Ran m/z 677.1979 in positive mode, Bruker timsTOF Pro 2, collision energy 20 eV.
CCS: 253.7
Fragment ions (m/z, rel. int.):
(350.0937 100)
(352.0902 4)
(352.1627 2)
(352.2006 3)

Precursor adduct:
[2M+Na]+
Elemental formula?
C17H17N3O2S
Ion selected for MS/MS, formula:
C34H34N6NaO4S2+
